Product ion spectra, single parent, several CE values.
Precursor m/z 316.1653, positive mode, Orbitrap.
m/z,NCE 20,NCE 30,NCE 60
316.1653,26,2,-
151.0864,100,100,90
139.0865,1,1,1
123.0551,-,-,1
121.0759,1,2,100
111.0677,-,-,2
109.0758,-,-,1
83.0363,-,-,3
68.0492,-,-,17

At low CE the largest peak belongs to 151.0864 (C8H11N2O+); by high CE, 121.0759 (C7H9N2+) is largest.
- Adduct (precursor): [M+H]+
- Assign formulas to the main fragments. 151.0864 C8H11N2O+, 121.0759 C7H9N2+
- Molecular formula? C17H21N3O3
- Compound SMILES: Cc1ccccc1OCC(=O)NCc1nn(C)c2c1COCC2
